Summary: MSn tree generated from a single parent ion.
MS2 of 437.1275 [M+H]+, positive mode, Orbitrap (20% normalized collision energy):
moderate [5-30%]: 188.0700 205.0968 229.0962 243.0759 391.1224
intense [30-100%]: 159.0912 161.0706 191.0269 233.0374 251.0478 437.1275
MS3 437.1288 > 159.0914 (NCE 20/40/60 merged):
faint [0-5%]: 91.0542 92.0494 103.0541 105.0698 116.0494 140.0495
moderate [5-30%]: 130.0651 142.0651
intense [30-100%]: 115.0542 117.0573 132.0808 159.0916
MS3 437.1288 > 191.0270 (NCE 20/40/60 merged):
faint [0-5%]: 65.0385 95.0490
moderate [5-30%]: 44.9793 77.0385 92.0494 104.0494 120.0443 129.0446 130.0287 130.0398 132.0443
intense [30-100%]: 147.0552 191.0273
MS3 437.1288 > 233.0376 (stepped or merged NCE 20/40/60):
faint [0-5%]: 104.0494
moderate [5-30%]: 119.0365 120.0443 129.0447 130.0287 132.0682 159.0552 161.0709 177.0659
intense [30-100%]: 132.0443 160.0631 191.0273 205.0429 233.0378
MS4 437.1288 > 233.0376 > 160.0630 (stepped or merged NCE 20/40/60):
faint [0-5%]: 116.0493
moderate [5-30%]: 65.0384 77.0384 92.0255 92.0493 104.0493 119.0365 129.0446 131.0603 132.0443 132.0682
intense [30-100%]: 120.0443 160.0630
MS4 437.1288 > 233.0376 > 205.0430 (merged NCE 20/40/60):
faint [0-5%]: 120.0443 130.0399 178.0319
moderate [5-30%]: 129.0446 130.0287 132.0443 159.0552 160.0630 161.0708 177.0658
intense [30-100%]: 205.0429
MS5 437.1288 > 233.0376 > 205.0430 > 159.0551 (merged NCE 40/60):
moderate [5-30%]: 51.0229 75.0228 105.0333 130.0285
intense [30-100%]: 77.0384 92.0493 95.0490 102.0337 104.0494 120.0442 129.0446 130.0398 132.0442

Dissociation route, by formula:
C22H21N4O4S+ -(C12H10N2O4S)-> C10H11N2+
C22H21N4O4S+ -(C13H14N2O3)-> C9H7N2OS+
C22H21N4O4S+ -(C11H12N2O2)-> C11H9N2O2S+ -(CO)-> C10H9N2OS+ -(CH2S)-> C9H7N2O+
Question: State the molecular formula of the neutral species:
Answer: C22H20N4O4S
Question: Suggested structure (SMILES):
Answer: O=C(CCSc1nc(=O)c2ccccc2[nH]1)NC(Cc1c[nH]c2ccccc12)C(=O)O
Question: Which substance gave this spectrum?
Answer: rac-(2S)-3-(1H-indol-3-yl)-2-[3-[(4-oxo-3H-quinazolin-2-yl)sulfanyl]propanoylamino]propanoic acid
